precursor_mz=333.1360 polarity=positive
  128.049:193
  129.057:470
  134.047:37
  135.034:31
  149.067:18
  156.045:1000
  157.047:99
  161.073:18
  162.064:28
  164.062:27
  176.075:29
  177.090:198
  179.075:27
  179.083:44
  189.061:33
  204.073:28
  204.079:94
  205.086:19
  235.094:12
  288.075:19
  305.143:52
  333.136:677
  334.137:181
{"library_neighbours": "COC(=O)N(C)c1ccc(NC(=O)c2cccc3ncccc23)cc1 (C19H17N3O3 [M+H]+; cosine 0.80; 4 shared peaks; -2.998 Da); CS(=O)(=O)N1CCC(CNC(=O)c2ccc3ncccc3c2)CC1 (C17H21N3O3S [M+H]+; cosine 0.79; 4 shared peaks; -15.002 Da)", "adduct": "[M+H]+", "candidate_formulas": "C19H16N4O2 (+4.2 ppm), C16H20ClF3N2 (+6.1 ppm), C8H22ClFN8OS (-6.8 ppm), C14H24F4S2 (+9.5 ppm); 65 CHNOPSFCl formulas within 10 ppm", "formula": "C19H16N4O2", "fragments": "305.143 C18H17N4O+; 156.045 C10H6NO+; 134.047 C7H6N2O+; 129.057 C9H7N+; 128.049 C9H6N+", "smiles": "CN(C)c1nc2cc(NC(=O)c3ccc4ncccc4c3)ccc2o1", "instrument": "Bruker timsTOF Pro 2", "collision_energy": "40 eV", "ccs": "266.3"}
